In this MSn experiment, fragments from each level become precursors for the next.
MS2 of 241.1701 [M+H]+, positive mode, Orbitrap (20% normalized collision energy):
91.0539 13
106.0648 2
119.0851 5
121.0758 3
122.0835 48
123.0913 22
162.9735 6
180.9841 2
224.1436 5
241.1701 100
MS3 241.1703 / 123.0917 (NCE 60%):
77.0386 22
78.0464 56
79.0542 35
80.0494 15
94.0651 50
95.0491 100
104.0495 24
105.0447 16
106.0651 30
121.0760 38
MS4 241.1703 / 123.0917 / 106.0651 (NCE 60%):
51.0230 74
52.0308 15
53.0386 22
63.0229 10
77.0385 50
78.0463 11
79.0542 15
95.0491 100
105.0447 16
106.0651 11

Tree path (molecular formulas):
C16H21N2+, minus C9H10 gives C7H11N2+, minus H3N gives C7H8N+
Question: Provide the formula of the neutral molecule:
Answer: C16H20N2
Question: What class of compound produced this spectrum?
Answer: Benzene and substituted derivatives / Phenylpropylamines
Question: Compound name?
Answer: JSH-23
Question: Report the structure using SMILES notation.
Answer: Cc1ccc(NCCCc2ccccc2)c(N)c1
